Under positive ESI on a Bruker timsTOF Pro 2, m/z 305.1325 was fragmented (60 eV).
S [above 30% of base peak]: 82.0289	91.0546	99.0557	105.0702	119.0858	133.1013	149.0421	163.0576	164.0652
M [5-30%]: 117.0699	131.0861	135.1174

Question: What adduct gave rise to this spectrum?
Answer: [M+H]+
Question: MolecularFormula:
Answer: C16H20N2O2S
Question: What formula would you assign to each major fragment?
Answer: 164.0652 C10H12S+; 163.0576 C10H11S+; 149.0421 C9H9S+; 133.1013 C10H13+; 119.0858 C9H11+; 117.0699 C9H9+; 99.0557 C4H7N2O+; 82.0289 C4H4NO+
Question: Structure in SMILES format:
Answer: Cc1cc(NC(=O)CSc2c(C)c(C)cc(C)c2C)on1
